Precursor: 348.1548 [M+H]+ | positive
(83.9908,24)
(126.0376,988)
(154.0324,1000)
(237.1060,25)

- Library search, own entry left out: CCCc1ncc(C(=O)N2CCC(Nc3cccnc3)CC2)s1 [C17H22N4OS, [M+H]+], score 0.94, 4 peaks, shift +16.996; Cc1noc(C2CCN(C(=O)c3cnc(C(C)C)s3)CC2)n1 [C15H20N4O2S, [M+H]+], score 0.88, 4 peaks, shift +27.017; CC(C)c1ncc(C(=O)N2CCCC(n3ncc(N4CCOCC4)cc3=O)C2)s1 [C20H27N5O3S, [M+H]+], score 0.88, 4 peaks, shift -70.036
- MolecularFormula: C18H22FN3OS
- Connectivity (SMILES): CCCc1ncc(C(=O)N2CCC(Nc3ccc(F)cc3)CC2)s1
- Instrument: Bruker timsTOF Pro 2
- Which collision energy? 40 eV
- CCS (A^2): 185.5
